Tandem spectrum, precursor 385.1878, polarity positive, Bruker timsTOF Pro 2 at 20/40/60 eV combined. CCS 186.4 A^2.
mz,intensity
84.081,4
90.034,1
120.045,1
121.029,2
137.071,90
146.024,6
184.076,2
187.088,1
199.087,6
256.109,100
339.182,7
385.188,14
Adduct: [M+H]+
Formula: C20H24N4O4
Groups: carboxylic acid, amide, benzene ring, piperidine, pyrazole
Smiles: O=C(O)C1CCCCN1C(=O)c1cccc(NC(=O)c2c(C)nn(C)c2C)c1
Name: 1-[3-(1,3,5-trimethyl-1H-pyrazole-4-amido)benzoyl]piperidine-2-carboxylic acid
